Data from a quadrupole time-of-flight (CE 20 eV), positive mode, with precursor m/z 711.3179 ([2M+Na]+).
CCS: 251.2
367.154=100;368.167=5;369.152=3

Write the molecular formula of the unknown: C18H21FN4O2.
